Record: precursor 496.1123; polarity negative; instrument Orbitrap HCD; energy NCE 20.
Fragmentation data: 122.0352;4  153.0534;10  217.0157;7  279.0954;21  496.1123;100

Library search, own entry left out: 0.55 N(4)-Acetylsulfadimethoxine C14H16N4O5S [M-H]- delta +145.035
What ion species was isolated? [M-H]-
What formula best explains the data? C23H23N5O4S2
Enter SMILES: CCc1ccc(-c2csc(Nc3ccc(S(=O)(=O)Nc4cc(OC)nc(OC)n4)cc3)n2)cc1
Exam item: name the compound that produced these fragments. N-(2,6-dimethoxypyrimidin-4-yl)-4-{[4-(4-ethylphenyl)-1,3-thiazol-2-yl]amino}benzenesulfonamide
